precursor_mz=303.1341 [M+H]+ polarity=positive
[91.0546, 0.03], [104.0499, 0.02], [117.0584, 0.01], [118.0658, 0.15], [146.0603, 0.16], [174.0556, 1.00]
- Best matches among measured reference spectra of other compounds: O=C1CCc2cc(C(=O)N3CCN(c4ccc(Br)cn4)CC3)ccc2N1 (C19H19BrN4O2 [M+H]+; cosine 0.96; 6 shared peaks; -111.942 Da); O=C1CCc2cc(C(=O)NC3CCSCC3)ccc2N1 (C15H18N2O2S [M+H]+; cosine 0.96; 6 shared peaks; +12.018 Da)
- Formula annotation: C16H18N2O4
- Fragment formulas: 174.0556 C10H8NO2+, 146.0603 C9H8NO+, 118.0658 C8H8N+
- Deduced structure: O=C(O)CCN(C(=O)c1ccc2c(c1)CCC(=O)N2)C1CC1
- Instrument: Bruker timsTOF Pro 2
- Which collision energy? 40 eV
- Collision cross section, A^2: 172.3
